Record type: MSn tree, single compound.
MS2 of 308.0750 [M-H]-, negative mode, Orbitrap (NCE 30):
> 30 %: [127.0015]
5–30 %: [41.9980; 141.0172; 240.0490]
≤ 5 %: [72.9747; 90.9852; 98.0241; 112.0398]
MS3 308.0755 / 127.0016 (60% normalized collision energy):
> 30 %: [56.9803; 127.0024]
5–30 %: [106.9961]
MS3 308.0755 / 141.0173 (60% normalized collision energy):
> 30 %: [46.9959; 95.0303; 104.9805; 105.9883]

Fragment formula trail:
C15H15FNO3S-, minus C9H11NO3 gives C6H4FS-
C15H15FNO3S-, minus C8H9NO3 gives C7H6FS-
{"formula": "C15H16FNO3S", "smiles": "CC(O)(CNC(=O)CSc1ccc(F)cc1)c1ccco1"}
